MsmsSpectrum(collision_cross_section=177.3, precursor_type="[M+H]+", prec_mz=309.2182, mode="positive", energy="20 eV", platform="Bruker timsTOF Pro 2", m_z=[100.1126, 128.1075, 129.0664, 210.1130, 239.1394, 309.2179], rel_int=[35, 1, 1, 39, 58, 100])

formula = C17H28N2O3
groups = amide; lactam; alcohol; piperidine; pyrrolidine
smiles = CCC(CC)N1CC(C(=O)N2C3CCC2CC(O)C3)CC1=O
name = 4-{3-hydroxy-8-azabicyclo[3.2.1]octane-8-carbonyl}-1-(pentan-3-yl)pyrrolidin-2-one
